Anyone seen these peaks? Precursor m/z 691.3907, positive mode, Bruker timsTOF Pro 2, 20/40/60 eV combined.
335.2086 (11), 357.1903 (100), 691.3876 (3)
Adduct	[2M+Na]+
Formula	C17H26N4O3
Fragments	357.1903 C17H26N4NaO3+
Smiles	c1(CC)noc(CC)c1CC(=O)N1CCCC(N2CCNC2=O)C1
Name	1-{1-[2-(3,5-diethyl-1,2-oxazol-4-yl)acetyl]piperidin-3-yl}imidazolidin-2-one
